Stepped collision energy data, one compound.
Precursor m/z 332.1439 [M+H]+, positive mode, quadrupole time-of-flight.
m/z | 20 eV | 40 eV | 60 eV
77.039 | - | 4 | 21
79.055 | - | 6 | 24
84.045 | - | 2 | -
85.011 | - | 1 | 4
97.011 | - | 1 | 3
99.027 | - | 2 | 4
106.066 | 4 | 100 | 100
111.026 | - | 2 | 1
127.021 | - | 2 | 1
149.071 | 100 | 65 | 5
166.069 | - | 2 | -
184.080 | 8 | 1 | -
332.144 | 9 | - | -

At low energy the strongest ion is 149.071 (C8H9N2O+), but at high energy 106.066 (C7H8N+) outgrows it.
Question: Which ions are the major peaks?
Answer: 149.071 C8H9N2O+; 106.066 C7H8N+; 77.039 C6H5+
Question: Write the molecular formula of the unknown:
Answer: C17H21N3O2S
Question: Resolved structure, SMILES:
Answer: Cc1cccc(CNC(=O)N2CC(C)OC(c3ccsc3)C2)n1
